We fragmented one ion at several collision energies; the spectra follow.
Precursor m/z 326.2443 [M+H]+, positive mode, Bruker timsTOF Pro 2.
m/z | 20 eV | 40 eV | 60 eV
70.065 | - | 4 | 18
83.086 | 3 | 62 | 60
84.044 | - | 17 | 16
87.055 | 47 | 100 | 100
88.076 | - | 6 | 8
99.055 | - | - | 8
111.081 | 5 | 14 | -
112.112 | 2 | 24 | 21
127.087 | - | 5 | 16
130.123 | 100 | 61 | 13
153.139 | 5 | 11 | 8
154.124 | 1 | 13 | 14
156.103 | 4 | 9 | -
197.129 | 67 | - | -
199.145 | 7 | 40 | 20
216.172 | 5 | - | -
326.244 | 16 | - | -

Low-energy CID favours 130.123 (C7H16NO+), whereas high-energy CID favours 87.055 (C3H7N2O+).
Q: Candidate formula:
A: C17H31N3O3
Q: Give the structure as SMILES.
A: CCC1CN(C(=O)NCCNC(=O)CC2CCCC2)CC(C)O1
